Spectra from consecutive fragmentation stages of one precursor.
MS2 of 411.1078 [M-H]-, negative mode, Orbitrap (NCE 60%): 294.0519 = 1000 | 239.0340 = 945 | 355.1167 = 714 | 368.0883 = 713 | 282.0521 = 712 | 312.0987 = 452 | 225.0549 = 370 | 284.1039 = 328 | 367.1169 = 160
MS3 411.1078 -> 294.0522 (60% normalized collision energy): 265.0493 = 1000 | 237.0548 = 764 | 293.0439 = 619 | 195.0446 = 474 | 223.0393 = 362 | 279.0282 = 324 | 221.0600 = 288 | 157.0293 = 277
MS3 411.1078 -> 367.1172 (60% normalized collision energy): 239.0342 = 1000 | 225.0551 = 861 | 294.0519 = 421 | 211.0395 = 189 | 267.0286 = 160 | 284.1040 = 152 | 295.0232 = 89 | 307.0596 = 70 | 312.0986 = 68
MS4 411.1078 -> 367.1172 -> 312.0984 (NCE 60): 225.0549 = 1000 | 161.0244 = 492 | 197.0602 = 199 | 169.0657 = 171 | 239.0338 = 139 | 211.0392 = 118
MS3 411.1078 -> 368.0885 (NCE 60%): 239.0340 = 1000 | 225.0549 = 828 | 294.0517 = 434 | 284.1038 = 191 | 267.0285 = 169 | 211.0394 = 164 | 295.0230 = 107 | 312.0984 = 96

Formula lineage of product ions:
C22H19O8- -(C5H9O3)-> C17H10O5-
C22H19O8- -(CO2)-> C21H19O6- -(C3H3O)-> C18H16O5-
C22H19O8- -(C2H3O)-> C20H16O7-
Q: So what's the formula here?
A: C22H20O8
Q: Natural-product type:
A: Polyketides / Xanthones / Methyl xanthones
Q: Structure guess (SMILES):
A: CC(C)(O)CCc1ccc(O)c2c(=O)c3c(O)c4c(cc3oc12)OC1OC=CC41O
Q: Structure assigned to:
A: Austocystin D
Q: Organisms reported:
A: Aspergillus ustus
